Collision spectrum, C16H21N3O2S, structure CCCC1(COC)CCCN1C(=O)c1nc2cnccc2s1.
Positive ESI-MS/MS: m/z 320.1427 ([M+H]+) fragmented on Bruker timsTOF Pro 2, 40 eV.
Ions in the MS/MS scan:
67.0544 20 C5H7+
79.0545 14 C6H7+
82.0653 16 C5H8N+
96.0807 13 C6H10N+
102.0551 19
107.0856 12 C8H11+
109.1012 25 C8H13+
110.0976 27 C7H12N+
124.1124 100 C8H14N+
128.0709 58
137.0170 52 C6H5N2S+
142.0860 15 C7H12NO2+
152.1072 29 C9H14NO+
165.0120 22 C7H5N2OS+
184.1335 46 C10H18NO2+
320.1432 17 C16H22N3O2S+
